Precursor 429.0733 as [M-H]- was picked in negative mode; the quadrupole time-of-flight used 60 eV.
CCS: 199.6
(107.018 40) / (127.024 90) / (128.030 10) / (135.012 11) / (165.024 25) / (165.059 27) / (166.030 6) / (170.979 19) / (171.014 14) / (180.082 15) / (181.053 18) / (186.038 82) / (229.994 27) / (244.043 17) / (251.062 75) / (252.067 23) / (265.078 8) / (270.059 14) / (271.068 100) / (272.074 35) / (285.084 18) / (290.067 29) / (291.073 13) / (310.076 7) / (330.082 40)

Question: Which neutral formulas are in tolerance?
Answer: C16H19F5N2O2S2 (-0.5 ppm), C21H16F2N2O4S (+1.6 ppm), C17H21ClFN4O2PS (+2.4 ppm), C29H15FOS (-5.1 ppm); 312 CHNOPSFCl formulas within 10 ppm
Question: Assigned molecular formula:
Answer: C21H16F2N2O4S
Question: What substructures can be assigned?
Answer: ester, methoxy, aniline nitrogen, sulfonamide, benzene ring, indole, aryl fluoride
Question: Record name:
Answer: methyl 2,4-difluoro-5-(9-methyl-9H-carbazole-3-sulfonamido)benzoate
Question: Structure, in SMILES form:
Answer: COC(=O)c1cc(NS(=O)(=O)c2ccc3c(c2)c2ccccc2n3C)c(F)cc1F
